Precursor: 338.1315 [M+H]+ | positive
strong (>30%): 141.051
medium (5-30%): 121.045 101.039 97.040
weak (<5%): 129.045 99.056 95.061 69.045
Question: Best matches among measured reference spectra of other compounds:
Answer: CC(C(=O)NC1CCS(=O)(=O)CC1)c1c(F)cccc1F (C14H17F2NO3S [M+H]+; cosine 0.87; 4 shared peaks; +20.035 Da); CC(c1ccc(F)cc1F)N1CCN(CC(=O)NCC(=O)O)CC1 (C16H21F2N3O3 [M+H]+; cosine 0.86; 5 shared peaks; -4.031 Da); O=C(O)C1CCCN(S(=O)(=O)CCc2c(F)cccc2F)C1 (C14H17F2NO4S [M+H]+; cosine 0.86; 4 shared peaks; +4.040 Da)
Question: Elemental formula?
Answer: C16H17F2N3O3
Question: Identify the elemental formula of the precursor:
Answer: C16H18F2N3O3+
Question: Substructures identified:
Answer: amide; benzene ring; aryl fluoride
Question: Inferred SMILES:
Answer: Cc1noc(COC2CN(C(=O)C(C)c3c(F)cccc3F)C2)n1
Question: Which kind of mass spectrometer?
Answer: Bruker timsTOF Pro 2
Question: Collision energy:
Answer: 40 eV
Question: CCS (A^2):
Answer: 176.1
